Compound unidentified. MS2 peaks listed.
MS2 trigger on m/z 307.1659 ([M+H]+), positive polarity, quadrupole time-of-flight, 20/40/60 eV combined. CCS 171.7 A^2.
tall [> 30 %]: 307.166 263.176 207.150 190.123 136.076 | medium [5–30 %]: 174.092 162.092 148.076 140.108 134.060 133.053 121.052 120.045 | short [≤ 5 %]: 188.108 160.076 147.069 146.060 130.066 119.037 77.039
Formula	C16H22N2O4
Smiles	COc1ccccc1N1CCC(NC(=O)C(C)C(=O)O)CC1
